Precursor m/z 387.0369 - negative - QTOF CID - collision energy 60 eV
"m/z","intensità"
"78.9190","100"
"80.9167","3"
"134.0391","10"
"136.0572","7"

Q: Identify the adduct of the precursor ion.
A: [M+HCOO]-
Q: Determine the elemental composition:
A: C14H16BrFN2O2
Q: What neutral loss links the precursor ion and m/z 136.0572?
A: C7H10BrNO4
Q: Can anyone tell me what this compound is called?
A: N-[2-(3-bromo-4-fluorophenyl)ethyl]-1-methyl-5-oxopyrrolidine-3-carboxamide
Q: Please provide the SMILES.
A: CN1CC(C(=O)NCCc2ccc(F)c(Br)c2)CC1=O
